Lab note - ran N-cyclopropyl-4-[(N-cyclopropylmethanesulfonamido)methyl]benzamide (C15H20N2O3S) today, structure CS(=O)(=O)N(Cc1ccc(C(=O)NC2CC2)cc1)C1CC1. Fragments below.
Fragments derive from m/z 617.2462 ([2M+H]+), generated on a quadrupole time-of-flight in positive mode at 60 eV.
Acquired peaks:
116.0499 , 12 (C8H6N+)
144.0448 , 17 (C9H6NO+)
144.0813 , 4 (C10H10N+)
145.0884 , 4 (C10H11N+)
172.0764 , 100 (C11H10NO+)
252.0693 , 90 (C12H14NO3S+)
CCS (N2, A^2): 229.6
